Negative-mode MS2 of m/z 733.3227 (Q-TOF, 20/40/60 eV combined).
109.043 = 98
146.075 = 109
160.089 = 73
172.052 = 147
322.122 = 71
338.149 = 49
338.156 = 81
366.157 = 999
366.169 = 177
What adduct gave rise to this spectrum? [2M-H]-
Monoisotopic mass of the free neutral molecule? 367.1644
Elemental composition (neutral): C19H21N5O3
Write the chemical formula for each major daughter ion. 366.157 C19H20N5O3-
Suggested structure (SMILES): c1cc(NC(=O)CCc2ccc(OC)c(OC)c2)cc(-n2nnnc2C)c1
